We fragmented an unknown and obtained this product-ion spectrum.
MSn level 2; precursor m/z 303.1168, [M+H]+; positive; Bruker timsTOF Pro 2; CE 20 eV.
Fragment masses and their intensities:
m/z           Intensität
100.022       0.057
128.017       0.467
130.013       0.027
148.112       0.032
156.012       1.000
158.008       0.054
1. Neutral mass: 302.1089
2. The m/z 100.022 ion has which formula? C4H6NS+
3. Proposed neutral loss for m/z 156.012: C10H13N
4. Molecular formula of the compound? C16H18N2O2S
5. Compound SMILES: Cc1ccc2c(c1)CCCN2C(=O)Cn1c(C)csc1=O
